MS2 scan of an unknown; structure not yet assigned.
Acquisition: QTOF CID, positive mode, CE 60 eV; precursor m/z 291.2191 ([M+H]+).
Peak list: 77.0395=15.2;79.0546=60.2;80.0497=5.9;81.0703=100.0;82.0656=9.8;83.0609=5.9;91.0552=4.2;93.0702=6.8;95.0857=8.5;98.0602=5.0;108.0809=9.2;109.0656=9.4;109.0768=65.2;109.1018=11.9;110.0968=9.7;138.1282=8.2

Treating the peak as [M+H]+ leaves a neutral of 291.2191 - 1.0073 = 290.2118 Da.
Formula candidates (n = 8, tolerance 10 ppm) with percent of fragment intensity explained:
C13H27FN4O2 +0.1 ppm, 53%
C14H31N2O2P -1.7 ppm, 47%
C16H26N4O +4.0 ppm, 100%
C13H30N4OS -7.6 ppm, 47%
C9H23FN10 +9.3 ppm, 91%
Unlike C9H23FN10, C16H26N4O can explain m/z 109.0656, namely as C7H9O+.
Highest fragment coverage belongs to C16H26N4O, which deviates by +4.0 ppm and has RDBE 6.
Fragment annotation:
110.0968 C7H12N+, loss of C9H15N3O
109.1018 C8H13+, loss of C8H14N4O
109.0768 C6H9N2+, loss of C10H18N2O
82.0656 C5H8N+, loss of C11H19N3O
81.0703 C6H9+, loss of C10H18N4O
79.0546 C6H7+, loss of C10H20N4O
77.0395 C6H5+, loss of C10H22N4O
Formula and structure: C16H26N4O; CC1CN(C(=O)NCCc2cnn(C)c2)C2CCCCC12
Other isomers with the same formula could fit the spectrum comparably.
